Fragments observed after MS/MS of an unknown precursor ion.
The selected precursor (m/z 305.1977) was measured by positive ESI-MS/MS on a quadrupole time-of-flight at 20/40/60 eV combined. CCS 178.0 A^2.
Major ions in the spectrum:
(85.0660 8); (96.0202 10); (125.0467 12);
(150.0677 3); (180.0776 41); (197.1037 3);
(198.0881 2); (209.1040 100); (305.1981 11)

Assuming [M+H]+, subtracting the adduct gives 305.1977 - 1.0073 = 304.1904 Da for the neutral.
Against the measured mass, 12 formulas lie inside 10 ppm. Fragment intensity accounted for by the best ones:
C16H24N4O2 +1.6 ppm, 99%
C13H25FN4O3 -2.1 ppm, 97%
C14H29N2O3P -3.8 ppm, 99%
C15H29ClN2O2 -4.4 ppm, 99%
Rather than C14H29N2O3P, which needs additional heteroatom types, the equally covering C16H24N4O2 is selected (+1.6 ppm, RDBE 7).
So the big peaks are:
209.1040 C9H13N4O2+, loss of C7H12
180.0776 C8H10N3O2+, loss of C8H15N
125.0467 C4H5N4O+, loss of C12H20O
96.0202 C3H2N3O+, loss of C13H23NO
85.0660 C5H9O+, loss of C11H16N4O
Proposed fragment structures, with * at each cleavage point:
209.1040 *CN(*)C(=O)c1cn(C2CCOCC2)nn1
180.0776 *C(=O)c1cn(C2CCOCC2)nn1
96.0202 *C(=O)c1cn(*)nn1
85.0660 *C1CCOCC1
The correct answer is 4-(2-cyclopropyl-3,3-dimethylazetidine-1-carbonyl)-1-(oxan-4-yl)-1H-1,2,3-triazole, C16H24N4O2, SMILES CC1(C)CN(C(=O)c2cn(C3CCOCC3)nn2)C1C1CC1.
